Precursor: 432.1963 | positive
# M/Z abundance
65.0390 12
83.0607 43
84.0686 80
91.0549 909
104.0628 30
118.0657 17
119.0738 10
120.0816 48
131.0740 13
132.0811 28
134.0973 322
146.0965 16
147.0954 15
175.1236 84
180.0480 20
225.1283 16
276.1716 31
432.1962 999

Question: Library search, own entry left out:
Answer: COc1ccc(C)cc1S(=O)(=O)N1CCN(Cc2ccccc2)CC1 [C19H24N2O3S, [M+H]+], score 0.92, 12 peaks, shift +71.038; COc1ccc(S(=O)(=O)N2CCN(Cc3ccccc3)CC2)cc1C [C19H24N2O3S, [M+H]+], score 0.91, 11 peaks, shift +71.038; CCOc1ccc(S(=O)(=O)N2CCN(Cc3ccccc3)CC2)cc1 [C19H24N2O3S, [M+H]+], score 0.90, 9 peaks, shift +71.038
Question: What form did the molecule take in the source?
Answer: [M+H]+
Question: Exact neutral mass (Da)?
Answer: 431.1879
Question: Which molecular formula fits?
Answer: C22H29N3O4S
Question: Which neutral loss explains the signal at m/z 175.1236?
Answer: C11H15NO4S
Question: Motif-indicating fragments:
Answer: 91.0549 = benzyl/tropylium
Question: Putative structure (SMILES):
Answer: COc1ccc(CCNC(C)=O)cc1S(=O)(=O)N1CCN(Cc2ccccc2)CC1
Question: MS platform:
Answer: Bruker timsTOF Pro 2
Question: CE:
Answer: 20/40/60 eV combined
Question: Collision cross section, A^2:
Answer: 195.1
